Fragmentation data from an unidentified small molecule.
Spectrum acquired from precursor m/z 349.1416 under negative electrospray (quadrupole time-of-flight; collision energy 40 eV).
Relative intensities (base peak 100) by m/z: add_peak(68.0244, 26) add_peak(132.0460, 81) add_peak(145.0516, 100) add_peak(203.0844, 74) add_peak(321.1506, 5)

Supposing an [M-H]- ion, M works out to 349.1416 + 1.0073 = 350.1489 Da.
68 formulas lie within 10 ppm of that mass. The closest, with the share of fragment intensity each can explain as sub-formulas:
C18H18N6O2 -0.7 ppm, 100%
C15H19FN6O3 -4.0 ppm, 100%
C16H23N4O3P -5.4 ppm, 100%
Result: C18H18N6O2 (-0.7 ppm, RDBE 13). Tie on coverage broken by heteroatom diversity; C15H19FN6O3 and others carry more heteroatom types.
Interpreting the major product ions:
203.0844 C11H11N2O2-, loss of C7H6N4
145.0516 C7H5N4-, loss of C11H12N2O2
132.0460 C8H6NO-, loss of C10H11N5O
68.0244 C2H2N3-, loss of C16H15N3O2
Candidate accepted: c1ncn(-c2ccc(C(=O)Nc3cc(C(=O)NCC)ccc3C)cn2)n1, C18H18N6O2.
